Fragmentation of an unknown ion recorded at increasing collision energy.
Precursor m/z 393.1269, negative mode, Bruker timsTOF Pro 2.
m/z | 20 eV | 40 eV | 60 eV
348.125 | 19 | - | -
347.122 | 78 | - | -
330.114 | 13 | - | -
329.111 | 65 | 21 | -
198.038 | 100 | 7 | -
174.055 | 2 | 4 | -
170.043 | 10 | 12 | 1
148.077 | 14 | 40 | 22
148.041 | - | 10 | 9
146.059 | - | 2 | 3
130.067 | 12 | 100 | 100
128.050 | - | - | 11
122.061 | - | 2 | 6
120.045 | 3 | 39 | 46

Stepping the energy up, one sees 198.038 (C9H6F2NO2-) lose its lead to 130.067 (C9H8N-).
Adduct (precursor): [M+HCOO]-
What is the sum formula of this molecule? C18H18F2N2O3
Putative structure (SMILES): C1c2ccccc2C(NC(=O)NCc2cccc(OC(F)F)c2)C1O
